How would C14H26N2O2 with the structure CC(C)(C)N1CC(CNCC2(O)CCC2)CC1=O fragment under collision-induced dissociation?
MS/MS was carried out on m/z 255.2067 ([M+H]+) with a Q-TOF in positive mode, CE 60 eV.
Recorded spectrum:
67.054: 27,
68.050: 6,
69.034: 8,
69.071: 19,
70.065: 21,
77.039: 44,
79.054: 29,
80.050: 18,
81.034: 8,
81.070: 9,
82.066: 12,
84.044: 30,
84.081: 31,
91.051: 6,
91.055: 29,
93.070: 7,
94.067: 13,
96.082: 9,
98.060: 100,
108.081: 8
CCS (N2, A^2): 157.8
